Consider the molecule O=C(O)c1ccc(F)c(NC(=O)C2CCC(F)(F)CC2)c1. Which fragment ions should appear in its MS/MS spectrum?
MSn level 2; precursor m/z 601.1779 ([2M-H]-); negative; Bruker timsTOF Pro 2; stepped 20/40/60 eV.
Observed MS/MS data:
Big peaks [over 30%]:
256.095 [C13H13F3NO-] 300.085 [C14H13F3NO3-]
Mid-size peaks [5 to 30%]:
280.079 [C14H12F2NO3-]
Small peaks [up to 5%]:
196.077 [C13H10NO-] 236.090 [C13H12F2NO-]
CCS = 236.3
